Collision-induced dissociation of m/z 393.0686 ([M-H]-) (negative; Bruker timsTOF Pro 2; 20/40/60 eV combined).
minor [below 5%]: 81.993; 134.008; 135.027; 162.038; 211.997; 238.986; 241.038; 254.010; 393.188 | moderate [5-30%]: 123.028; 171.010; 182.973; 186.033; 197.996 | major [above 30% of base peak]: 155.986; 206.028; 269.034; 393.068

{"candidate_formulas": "C18H19ClN2O4S (+1.2 ppm), C11H22O13S (-5.7 ppm), C10H20F2N4O6S2 (-8.5 ppm); 212 CHNOPSFCl formulas within 10 ppm", "formula": "C18H19ClN2O4S", "smiles": "COc1cc(NC(=O)CNC(=O)c2cc3c(s2)CCC3)c(OC)cc1Cl"}
